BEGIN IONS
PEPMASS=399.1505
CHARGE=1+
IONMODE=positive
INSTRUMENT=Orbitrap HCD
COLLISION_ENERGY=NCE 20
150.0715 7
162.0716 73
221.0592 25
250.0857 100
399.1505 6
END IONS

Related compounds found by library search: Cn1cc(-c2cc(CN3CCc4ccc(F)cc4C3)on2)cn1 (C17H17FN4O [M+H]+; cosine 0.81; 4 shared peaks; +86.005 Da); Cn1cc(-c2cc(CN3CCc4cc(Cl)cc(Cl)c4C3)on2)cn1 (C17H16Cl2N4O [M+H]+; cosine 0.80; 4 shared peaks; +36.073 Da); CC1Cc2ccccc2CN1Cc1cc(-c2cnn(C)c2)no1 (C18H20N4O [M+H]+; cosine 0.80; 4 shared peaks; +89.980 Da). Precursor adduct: [M+H]+. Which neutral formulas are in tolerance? C20H19F5N2O (+3.7 ppm), C18H16F2N8O (+4.3 ppm), C15H26ClF2N4O2P (-4.5 ppm); 75 CHNOPSFCl formulas within 5 ppm. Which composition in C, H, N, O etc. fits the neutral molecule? C20H19F5N2O. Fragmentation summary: 250.0857 C11H12F4NO+, 221.0592 C10H9F4O+, 162.0716 C10H9FN+, 150.0715 C9H9FN+. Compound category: Indoles and derivatives / Tryptamines and derivatives. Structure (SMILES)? Fc1ccc2c(CCNCc3cccc(OCC(F)(F)C(F)F)c3)c[nH]c2c1. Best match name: Idalopirdine.
